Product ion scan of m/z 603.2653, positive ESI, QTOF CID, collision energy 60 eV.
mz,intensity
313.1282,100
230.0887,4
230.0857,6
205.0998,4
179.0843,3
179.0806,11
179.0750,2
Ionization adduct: [2M+Na]+
Q: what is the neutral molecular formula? C14H18N4O3
Main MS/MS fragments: 313.1282 C14H18N4NaO3+, 179.0806 C9H11N2O2+
Resolved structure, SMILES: C1c2c(C(=O)NCc3cc(C)on3)n[nH]c2C(C)OC1C
